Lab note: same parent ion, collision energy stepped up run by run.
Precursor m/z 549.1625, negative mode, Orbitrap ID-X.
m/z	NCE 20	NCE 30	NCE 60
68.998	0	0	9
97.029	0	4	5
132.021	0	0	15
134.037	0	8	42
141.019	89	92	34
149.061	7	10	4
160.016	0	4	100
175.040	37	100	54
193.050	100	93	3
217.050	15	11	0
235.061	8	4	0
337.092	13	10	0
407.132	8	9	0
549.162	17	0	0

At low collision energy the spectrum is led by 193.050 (C10H9O4-); at high energy, 160.016 (C9H4O3-) takes over.
adduct	[M-H]-
fragments	337.092 C16H17O8-, 217.050 C12H9O4-, 193.050 C10H9O4-, 175.040 C10H7O3-, 160.016 C9H4O3-, 141.019 C6H5O4-, 134.037 C8H6O2-, 132.021 C8H4O2-
formula	C26H30O13
smiles	C=CC1C(OC2OC(CO)C(O)C(OC(=O)C=Cc3ccc(O)c(OC)c3)C2O)OC=C2C(=O)OCCC21O
